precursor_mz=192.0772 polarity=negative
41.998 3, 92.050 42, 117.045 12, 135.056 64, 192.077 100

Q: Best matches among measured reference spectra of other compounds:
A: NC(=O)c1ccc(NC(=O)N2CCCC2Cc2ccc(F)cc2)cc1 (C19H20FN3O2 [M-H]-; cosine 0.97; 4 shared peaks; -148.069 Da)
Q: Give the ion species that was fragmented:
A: [M-H]-
Q: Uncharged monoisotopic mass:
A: 193.0851
Q: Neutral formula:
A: C9H11N3O2
Q: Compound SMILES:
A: NCC(=O)Nc1ccc(C(N)=O)cc1
Q: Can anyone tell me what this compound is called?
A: 4-(2-aminoacetamido)benzamide
Q: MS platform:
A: Orbitrap ID-X
Q: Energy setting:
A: merged NCE 20/30/60
